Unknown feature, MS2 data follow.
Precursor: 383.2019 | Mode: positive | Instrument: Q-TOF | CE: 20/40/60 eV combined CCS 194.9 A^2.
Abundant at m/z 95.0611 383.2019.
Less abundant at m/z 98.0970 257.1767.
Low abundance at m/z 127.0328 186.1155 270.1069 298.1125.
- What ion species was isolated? [M+H]+
- What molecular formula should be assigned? C20H26N6S
- Molecular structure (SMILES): Cn1ccnc1CSc1nnc(CN2CCCCC2)n1Cc1ccccc1
